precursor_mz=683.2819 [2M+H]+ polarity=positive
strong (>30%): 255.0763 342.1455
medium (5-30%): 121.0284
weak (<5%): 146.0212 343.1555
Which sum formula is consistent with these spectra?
C18H19N3O4
MS2 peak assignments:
342.1455 C18H20N3O4+, 255.0763 C14H11N2O3+, 121.0284 C7H5O2+
Give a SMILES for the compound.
Cn1c(C(=O)Nc2ccc(C(=O)N3CCOCC3)cc2)cccc1=O
Instrument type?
Bruker timsTOF Pro 2
Which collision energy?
40 eV
CCS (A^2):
252.6
